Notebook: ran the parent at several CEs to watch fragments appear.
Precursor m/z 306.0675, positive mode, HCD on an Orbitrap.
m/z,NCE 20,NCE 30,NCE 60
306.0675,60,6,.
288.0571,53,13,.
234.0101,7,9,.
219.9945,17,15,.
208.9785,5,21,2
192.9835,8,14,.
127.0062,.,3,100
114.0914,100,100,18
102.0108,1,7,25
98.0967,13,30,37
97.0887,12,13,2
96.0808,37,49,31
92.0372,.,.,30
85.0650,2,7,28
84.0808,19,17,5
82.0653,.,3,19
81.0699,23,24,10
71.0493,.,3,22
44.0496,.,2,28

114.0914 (C6H12NO+) dominates at low energy and 127.0062 (C5H4ClN2+) at high energy.
Question: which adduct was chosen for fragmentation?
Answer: [M+H]+
Question: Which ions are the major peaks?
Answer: 288.0571 C11H15ClN3O2S+, 219.9945 C6H7ClN3O2S+, 192.9835 C5H6ClN2O2S+, 127.0062 C5H4ClN2+, 114.0914 C6H12NO+, 98.0967 C6H12N+, 97.0887 C6H11N+, 96.0808 C6H10N+
Question: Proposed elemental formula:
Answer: C11H16ClN3O3S
Question: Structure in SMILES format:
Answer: Nc1ncc(Cl)cc1S(=O)(=O)N1CCCC(O)CC1
